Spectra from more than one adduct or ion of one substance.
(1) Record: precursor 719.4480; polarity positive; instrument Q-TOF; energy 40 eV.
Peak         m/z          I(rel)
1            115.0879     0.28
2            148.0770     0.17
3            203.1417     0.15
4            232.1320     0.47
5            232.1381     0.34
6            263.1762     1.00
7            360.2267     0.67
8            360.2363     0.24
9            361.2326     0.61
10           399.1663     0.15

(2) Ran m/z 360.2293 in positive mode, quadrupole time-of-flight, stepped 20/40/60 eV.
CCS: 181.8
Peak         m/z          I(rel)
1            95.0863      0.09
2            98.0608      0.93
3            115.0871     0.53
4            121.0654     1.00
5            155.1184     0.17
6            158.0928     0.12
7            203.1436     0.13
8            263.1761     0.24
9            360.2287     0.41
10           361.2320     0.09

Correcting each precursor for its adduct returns 359.2204 from 719.4480 as [2M+H]+; 359.2220 from 360.2293 as [M+H]+.
- Composition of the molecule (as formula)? C20H29N3O3
- Product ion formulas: from the [M+H]+ precursor, 263.1761 C15H23N2O2+; 155.1184 C8H15N2O+; 121.0654 C8H9O+; 115.0871 C5H11N2O+; 98.0608 C5H8NO+
- Deduced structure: c1(C2(CNC(=O)NC3CC(=O)N(C)C3)CCCCC2)ccc(OC)cc1
